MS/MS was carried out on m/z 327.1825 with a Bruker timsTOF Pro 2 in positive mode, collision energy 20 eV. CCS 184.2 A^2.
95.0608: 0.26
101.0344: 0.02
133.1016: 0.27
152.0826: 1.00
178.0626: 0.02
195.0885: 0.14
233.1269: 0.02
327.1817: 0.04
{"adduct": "[M+H]+", "candidate_formulas": "C15H23FN4O3 (-0.6 ppm), C18H22N4O2 (+2.9 ppm), C15H28F2O3S (+7.7 ppm), C23H22N2 (-9.4 ppm); 32 CHNOPSFCl formulas within 10 ppm", "formula": "C18H22N4O2", "fragments": "195.0885 C8H11N4O2+, 152.0826 C7H10N3O+, 133.1016 C10H13+, 95.0608 C5H7N2+", "smiles": "Cc1cc(C)cc(C(C)NC(=O)NCC(=O)Nc2cccnc2)c1"}
